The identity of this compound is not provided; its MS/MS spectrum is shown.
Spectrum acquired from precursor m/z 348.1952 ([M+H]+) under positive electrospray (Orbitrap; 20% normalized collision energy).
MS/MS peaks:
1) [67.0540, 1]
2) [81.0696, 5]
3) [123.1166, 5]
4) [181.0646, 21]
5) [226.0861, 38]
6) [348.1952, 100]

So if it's [M+H]+, the molecule itself is 348.1952 - 1.0073 = 347.1879 Da.
The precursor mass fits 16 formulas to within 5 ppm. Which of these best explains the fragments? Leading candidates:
C13H23F2N7O2 -0.6 ppm, 70%
C23H25NO2 -1.7 ppm, 100%
C14H27FN5O2P -2.1 ppm, 70%
C16H25N7S -3.7 ppm, 70%
C18H28F3NS -4.4 ppm, 70%
Peak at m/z 181.0646: consistent with C13H9O+ from C23H25NO2, impossible for C16H25N7S.
C23H25NO2 explains the most fragment signal, so it is taken as the formula (-1.7 ppm, 12 rings plus double bonds).
Fragment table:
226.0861 C14H12NO2+, loss of C9H14
181.0646 C13H9O+, loss of C10H17NO
123.1166 C9H15+, loss of C14H11NO2
81.0696 C6H9+, loss of C17H17NO2
Likely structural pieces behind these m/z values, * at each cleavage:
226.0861 *NC(=O)C1c2ccccc2Oc2ccccc21
181.0646 *C1c2ccccc2Oc2ccccc21
123.1166 *C(C)C1CC2CCC1C2
81.0696 *CC1CCC(*)C1
Match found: C23H25NO2 / CC(NC(=O)C1c2ccccc2Oc2ccccc21)C1CC2CCC1C2
